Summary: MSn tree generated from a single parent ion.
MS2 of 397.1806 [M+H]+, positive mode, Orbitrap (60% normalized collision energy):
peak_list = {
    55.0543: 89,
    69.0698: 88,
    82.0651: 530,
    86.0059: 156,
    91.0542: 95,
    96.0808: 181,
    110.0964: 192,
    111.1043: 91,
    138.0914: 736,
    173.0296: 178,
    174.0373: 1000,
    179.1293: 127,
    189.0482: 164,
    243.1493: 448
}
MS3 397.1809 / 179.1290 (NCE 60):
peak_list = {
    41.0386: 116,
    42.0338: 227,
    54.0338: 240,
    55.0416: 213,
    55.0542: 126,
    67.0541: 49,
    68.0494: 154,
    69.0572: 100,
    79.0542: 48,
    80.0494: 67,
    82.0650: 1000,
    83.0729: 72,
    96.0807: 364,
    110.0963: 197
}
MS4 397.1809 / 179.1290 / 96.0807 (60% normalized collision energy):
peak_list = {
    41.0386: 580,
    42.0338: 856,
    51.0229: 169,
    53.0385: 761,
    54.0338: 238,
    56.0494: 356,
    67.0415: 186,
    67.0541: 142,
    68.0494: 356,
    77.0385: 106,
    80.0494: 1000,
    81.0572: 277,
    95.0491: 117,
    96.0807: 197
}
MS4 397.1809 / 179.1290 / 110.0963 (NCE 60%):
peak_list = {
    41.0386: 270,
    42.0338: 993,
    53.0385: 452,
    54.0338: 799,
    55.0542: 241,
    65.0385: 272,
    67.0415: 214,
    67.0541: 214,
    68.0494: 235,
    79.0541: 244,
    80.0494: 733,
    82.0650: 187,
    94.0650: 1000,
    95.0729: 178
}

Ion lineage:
C20H25N6OS+, minus C11H10N2OS gives C9H15N4+, minus C3H5N3 gives C6H10N+
C20H25N6OS+, minus C11H10N2OS gives C9H15N4+, minus C2H3N3 gives C7H12N+
Q: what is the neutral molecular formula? C20H24N6OS. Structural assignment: O=C(CN1CCC(Cn2ccnn2)CC1)NC(c1ccccc1)c1nccs1.
